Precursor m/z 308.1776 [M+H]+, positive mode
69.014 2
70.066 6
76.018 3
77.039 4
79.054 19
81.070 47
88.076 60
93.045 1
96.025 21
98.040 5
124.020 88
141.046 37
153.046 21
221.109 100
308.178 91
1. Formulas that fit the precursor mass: C9H22FN9S (+0.1 ppm), C16H22FN3O2 (+2.3 ppm), C11H22F5N3O (+6.6 ppm), C9H19F2N9O (+7.4 ppm); 15 CHNOPSFCl formulas within 10 ppm
2. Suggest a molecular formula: C16H22FN3O2
3. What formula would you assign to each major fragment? 221.109 C12H14FN2O+; 141.046 C6H6FN2O+; 124.020 C6H3FNO+; 88.076 C4H10NO+; 81.070 C6H9+
4. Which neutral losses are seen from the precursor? C4H9NO (morpholine) to 221.109
5. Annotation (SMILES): O=C(NCC1(N2CCOCC2)CCCC1)c1ccncc1F
6. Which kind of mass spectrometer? Bruker timsTOF Pro 2
7. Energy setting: stepped 20/40/60 eV
8. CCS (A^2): 169.6
